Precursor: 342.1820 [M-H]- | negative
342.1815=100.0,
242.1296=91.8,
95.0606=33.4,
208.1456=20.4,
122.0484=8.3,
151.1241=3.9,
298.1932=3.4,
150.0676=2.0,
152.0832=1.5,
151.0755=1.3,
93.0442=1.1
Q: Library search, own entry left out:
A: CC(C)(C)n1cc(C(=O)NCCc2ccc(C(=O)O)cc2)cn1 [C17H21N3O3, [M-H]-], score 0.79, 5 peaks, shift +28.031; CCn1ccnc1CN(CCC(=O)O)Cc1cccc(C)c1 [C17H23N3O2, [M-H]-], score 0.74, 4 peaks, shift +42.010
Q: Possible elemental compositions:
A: C9H23F2N9O3 (+0.2 ppm), C19H25N3O3 (-0.9 ppm), C18H30ClNO3 (-6.3 ppm); 39 CHNOPSFCl formulas within 10 ppm
Q: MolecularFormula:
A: C19H25N3O3
Q: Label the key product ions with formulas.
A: 242.1296 C14H16N3O-, 208.1456 C11H18N3O-, 95.0606 C5H7N2-
Q: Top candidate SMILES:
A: CCc1c(C(=O)N(C)Cc2ccc(C(=O)O)cc2)cnn1C(C)(C)C
Q: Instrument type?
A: Bruker timsTOF Pro 2
Q: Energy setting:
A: stepped 20/40/60 eV
Q: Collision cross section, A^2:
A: 214.3
